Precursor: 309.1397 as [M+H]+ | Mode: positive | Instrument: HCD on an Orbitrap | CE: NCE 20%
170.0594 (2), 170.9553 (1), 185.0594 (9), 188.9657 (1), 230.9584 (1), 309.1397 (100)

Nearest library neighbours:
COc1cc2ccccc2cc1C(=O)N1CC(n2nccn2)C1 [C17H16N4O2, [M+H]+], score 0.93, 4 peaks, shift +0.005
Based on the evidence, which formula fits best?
C19H17FN2O
Write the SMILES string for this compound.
COc1cccc(N2CCc3c(C)nc4c(F)cccc4c32)c1
